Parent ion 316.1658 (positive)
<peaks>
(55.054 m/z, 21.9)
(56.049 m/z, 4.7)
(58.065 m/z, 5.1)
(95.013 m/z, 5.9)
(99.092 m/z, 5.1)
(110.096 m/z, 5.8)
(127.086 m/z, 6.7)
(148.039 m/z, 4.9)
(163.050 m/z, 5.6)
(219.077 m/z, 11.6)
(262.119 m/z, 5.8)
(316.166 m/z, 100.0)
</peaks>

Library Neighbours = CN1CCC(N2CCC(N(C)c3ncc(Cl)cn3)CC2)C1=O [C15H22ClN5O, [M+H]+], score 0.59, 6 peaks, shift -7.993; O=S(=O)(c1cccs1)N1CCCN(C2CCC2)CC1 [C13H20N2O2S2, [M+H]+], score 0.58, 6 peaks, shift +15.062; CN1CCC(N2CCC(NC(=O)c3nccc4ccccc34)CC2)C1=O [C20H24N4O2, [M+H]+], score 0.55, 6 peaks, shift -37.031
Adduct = [M+H]+
Formula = C17H21N3O3
Precursor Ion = C17H22N3O3+
Smiles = O=C(c1cc(-c2ccco2)on1)N1CCCN(C2CCC2)CC1
Name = (4-cyclobutyl-1,4-diazepan-1-yl)(5-(furan-2-yl)isoxazol-3-yl)methanone
Instrument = Orbitrap ID-X
Collision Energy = NCE 20/45/60 merged
